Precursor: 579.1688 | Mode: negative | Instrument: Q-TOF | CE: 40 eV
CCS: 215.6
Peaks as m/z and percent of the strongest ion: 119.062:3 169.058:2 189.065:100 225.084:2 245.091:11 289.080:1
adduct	[2M-H]-
precursor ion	C24H25F6N4O6-
formula	C12H13F3N2O3
rdbe	6
groups	carboxylic acid; amide; aniline nitrogen; benzene ring; trifluoromethyl
smiles	N(CC(F)(F)F)c1cccc(NC(=O)C(C)C(=O)O)c1
